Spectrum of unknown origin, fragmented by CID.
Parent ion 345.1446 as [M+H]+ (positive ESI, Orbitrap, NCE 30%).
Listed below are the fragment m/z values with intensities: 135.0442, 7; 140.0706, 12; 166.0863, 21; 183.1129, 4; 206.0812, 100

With [M+H]+ as the ion type, we get M = 345.1446 - 1.0073 = 344.1373.
A 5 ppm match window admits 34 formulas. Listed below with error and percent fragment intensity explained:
C18H20N2O5 +0.3 ppm, 100%
C11H20N8O3S -1.7 ppm, 100%
C13H21ClN6O3 +2.8 ppm, 100%
C15H21FN2O6 -3.0 ppm, 100%
Tied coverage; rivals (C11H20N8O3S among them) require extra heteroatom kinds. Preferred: C18H20N2O5, +0.3 ppm, RDBE 10.
Product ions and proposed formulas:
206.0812 C11H12NO3+, loss of C7H9NO2
183.1129 C9H15N2O2+, loss of C9H6O3
166.0863 C9H12NO2+, loss of C9H9NO3
140.0706 C7H10NO2+, loss of C11H11NO3
135.0442 C8H7O2+, loss of C10H14N2O3; methylenedioxybenzyl or methoxybenzoyl
Substructure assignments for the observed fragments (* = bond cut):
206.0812 *CCNC(=O)Cc1ccc2c(c1)OCO2
183.1129 *NCCn1c(C)cc(OC)cc1=O
166.0863 *CCn1c(C)cc(OC)cc1=O
140.0706 *n1c(C)cc(OC)cc1=O
Confirmed: COc1cc(C)n(CCNC(=O)Cc2ccc3c(c2)OCO3)c(=O)c1 (C18H20N2O5).
